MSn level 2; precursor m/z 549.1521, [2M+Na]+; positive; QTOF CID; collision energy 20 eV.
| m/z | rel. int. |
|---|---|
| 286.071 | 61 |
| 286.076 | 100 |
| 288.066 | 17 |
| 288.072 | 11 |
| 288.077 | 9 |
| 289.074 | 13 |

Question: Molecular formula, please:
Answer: C13H14ClN3O
